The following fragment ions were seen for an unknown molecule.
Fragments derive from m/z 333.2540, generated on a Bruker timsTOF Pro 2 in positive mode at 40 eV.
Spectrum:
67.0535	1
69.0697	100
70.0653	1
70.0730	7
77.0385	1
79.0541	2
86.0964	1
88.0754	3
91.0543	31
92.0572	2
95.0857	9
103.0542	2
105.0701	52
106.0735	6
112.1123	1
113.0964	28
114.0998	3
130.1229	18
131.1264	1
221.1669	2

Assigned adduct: [M+H]+. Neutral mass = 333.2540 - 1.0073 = 332.2467 Da.
There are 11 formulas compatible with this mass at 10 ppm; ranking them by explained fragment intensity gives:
C20H32N2O2 +1.0 ppm, 96%
C16H28N8 +9.1 ppm, 92%
C17H33FN2O3 -2.4 ppm, 64%
C13H29FN8O +5.7 ppm, 64%
With C20H32N2O2, the peak at m/z 221.1669 becomes C13H21N2O+; with C16H28N8 it stays unassigned.
Top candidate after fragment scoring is C20H32N2O2 at +1.0 ppm with RDBE 6.
Which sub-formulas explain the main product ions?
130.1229 C7H16NO+, loss of C13H17NO
113.0964 C7H13O+, loss of C13H20N2O
105.0701 C8H9+, loss of C12H24N2O2
95.0857 C7H11+, loss of C13H22N2O2
91.0543 C7H7+, loss of C13H26N2O2; benzyl/tropylium
88.0754 C4H10NO+, loss of C16H23NO
69.0697 C5H9+, loss of C15H24N2O2
Answer: C20H32N2O2, CC1CC(NC(=O)NC(Cc2ccccc2)C(C)(C)C)CC(C)O1
